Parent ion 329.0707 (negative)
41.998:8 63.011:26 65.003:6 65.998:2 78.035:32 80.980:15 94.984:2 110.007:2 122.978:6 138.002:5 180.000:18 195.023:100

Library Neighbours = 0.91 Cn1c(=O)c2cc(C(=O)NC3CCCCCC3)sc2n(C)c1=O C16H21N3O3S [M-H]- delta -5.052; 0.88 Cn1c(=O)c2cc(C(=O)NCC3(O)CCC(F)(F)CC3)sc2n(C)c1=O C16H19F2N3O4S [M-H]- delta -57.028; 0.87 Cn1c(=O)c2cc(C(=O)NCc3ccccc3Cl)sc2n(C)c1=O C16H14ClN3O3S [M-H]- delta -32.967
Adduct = [M-H]-
Neutral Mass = 330.0787
Formula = C15H14N4O3S
Fragments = 195.023 C8H7N2O2S-, 180.000 C7H4N2O2S-, 78.035 C5H4N-
Groups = amide, pyridine, thiophene, pyrimidine
Smiles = Cn1c(=O)c2cc(C(=O)NCc3cccnc3)sc2n(C)c1=O
Name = 1,3-dimethyl-2,4-dioxo-N-(pyridin-3-ylmethyl)-1,2,3,4-tetrahydrothieno[2,3-d]pyrimidine-6-carboxamide
Instrument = Orbitrap ID-X, MSn scans merged into one pseudo-MS2
Collision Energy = merged NCE 20/30/40/60
